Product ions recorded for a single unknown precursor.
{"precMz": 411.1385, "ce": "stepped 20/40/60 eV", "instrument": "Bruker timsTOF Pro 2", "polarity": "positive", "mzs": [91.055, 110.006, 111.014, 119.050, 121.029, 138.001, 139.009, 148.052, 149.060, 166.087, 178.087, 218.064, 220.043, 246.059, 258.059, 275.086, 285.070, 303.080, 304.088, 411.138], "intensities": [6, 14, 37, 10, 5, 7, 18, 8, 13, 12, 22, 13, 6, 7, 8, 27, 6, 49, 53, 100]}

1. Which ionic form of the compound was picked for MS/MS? [M+H]+
2. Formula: C22H22N2O4S
3. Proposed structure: Cc1ccc(OCc2nc(CC(=O)NCC3COc4ccccc4O3)cs2)cc1
